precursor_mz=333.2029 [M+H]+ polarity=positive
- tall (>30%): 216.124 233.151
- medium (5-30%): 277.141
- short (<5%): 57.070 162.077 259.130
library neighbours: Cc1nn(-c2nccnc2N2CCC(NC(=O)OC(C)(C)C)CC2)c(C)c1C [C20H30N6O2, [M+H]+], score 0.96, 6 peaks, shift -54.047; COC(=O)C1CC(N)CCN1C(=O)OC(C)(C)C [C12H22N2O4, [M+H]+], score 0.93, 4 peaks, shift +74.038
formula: C16H24N6O2
fragments: 277.141 C12H17N6O2+; 233.151 C11H17N6+; 216.124 C11H14N5+
neutral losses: C4H8 (butene) to 277.141; C5H8O2 (a Boc group, as isobutene + CO2) to 233.151
smiles: Cc1nnc2c(N3CCC(NC(=O)OC(C)(C)C)CC3)nccn12
instrument: Orbitrap ID-X
collision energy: NCE 20
